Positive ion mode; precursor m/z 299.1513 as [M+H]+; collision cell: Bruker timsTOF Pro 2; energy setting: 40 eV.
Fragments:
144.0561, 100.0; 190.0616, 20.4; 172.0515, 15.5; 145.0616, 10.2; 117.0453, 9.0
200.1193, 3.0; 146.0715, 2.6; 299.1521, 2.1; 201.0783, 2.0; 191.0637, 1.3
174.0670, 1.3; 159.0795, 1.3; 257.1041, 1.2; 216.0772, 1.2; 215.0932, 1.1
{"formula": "C16H18N4O2", "smiles": "O=C(c1ccnc(-c2ncc[nH]2)c1)N1CCOC(C2CC2)C1"}
